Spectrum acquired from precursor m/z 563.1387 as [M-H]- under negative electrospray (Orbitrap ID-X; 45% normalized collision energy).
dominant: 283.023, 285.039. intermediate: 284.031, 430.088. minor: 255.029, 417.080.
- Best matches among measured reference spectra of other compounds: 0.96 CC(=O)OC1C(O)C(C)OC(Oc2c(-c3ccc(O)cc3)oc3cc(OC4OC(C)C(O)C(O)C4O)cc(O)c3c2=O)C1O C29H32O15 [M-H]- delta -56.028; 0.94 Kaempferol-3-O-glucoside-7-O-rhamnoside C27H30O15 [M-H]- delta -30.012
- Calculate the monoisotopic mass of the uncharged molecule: 564.1479
- Proposed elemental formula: C26H28O14
- Mass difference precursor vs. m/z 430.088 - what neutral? C5H9O4
- RDBE: 13
- Origin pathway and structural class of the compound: Shikimates and Phenylpropanoids / Flavonoids
- Name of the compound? Kaenpferol 3-xyloside 7-rhamnoside
- Write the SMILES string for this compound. CC1OC(Oc2cc(O)c3c(=O)c(OC4OCC(O)C(O)C4O)c(-c4ccc(O)cc4)oc3c2)C(O)C(O)C1O
